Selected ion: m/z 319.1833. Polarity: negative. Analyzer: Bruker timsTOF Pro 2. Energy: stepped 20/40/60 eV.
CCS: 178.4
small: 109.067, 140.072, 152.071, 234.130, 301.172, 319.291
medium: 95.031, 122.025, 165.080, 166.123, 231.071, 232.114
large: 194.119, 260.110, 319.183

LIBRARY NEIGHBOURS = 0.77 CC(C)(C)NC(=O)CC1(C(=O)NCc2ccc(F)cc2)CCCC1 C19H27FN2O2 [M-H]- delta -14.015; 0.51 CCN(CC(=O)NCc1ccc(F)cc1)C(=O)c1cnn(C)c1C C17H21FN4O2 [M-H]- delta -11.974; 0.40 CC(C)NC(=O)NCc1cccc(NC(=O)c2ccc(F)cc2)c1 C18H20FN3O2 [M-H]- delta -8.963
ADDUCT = [M-H]-
NEUTRAL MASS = 320.1900
CANDIDATE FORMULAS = C19H29O2P (+0.2 ppm), C11H25FN8S (-0.4 ppm), C18H25FN2O2 (+1.8 ppm), C17H30ClFO2 (-3.9 ppm), C21H24N2O (+5.4 ppm); 18 CHNOPSFCl formulas within 10 ppm
FORMULA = C18H25FN2O2
SMILES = CC(C)NC(=O)CC1(C(=O)NCc2ccc(F)cc2)CCCC1
